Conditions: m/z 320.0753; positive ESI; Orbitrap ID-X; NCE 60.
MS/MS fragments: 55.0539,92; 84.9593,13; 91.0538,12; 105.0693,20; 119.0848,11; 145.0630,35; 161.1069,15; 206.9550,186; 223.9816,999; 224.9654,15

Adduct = [M+H]+
Formula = C15H18BrN3
Smiles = Brc1ccc2ncnc(NC3CCCCCC3)c2c1
